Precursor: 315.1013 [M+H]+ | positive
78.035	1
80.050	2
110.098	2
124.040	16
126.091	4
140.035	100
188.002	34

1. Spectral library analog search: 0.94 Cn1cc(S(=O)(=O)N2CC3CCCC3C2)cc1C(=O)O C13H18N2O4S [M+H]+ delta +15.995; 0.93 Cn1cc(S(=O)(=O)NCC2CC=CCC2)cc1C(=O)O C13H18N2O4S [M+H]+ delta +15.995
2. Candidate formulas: C13H24ClFOS2 (-0.3 ppm), C13H18N2O5S (+1.2 ppm), C11H17F3N2O3S (+9.0 ppm); 63 CHNOPSFCl formulas within 10 ppm
3. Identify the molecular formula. C13H18N2O5S
4. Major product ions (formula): 188.002 C6H6NO4S+, 126.091 C7H12NO+, 124.040 C6H6NO2+
5. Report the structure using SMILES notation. Cn1cc(S(=O)(=O)N2CCC3(CCOC3)C2)cc1C(=O)O
6. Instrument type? Bruker timsTOF Pro 2
7. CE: 40 eV
8. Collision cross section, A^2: 169.8
